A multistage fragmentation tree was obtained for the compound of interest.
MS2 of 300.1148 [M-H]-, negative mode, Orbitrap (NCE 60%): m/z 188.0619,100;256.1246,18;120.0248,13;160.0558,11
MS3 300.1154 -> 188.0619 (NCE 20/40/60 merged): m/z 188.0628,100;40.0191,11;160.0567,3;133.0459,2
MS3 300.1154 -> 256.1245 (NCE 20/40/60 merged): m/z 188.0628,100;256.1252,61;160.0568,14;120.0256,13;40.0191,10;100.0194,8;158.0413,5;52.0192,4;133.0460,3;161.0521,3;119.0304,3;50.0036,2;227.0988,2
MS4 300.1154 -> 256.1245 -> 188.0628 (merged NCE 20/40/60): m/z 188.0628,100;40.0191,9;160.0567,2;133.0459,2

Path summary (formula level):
C16H15FN3O2- -(C6H8O2)-> C10H7FN3-
C16H15FN3O2- -(CO2)-> C15H15FN3- -(C5H8)-> C10H7FN3-
Q: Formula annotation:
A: C16H16FN3O2
Q: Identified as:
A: 1-[6-(4-fluorophenyl)pyridazin-3-yl]piperidine-3-carboxylic acid
Q: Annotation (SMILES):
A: O=C(O)C1CCCN(c2ccc(-c3ccc(F)cc3)nn2)C1
